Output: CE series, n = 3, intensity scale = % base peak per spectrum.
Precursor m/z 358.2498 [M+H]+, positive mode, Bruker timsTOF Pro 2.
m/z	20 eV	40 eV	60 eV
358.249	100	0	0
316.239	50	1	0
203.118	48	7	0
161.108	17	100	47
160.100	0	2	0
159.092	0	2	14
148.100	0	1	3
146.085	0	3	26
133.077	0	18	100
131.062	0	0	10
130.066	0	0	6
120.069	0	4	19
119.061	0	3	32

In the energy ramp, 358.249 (C21H32N3O2+) starts as the base peak and 133.077 (C8H9N2+) ends as it.
- Molecular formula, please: C21H31N3O2
- Compound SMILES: C1CCCC(CN(C)C(=O)CN2CCCN(C(C)=O)c3ccccc32)C1
- Name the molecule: 2-(5-acetyl-2,3,4,5-tetrahydro-1H-1,5-benzodiazepin-1-yl)-N-(cyclohexylmethyl)-N-methylacetamide
